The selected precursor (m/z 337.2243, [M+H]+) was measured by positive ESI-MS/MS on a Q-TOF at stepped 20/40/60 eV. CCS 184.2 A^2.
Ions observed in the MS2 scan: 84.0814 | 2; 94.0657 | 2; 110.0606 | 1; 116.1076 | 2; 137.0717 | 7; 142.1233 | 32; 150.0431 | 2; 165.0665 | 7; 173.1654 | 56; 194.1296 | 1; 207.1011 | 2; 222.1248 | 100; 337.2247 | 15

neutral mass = 336.2161
fragments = 222.1248 C11H16N3O2+, 173.1654 C9H21N2O+, 142.1233 C8H16NO+
formula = C17H28N4O3
rdbe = 6
smiles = COc1ccc(NC(=O)N(C)CCN2CC(C)OC(C)C2)c(C)n1
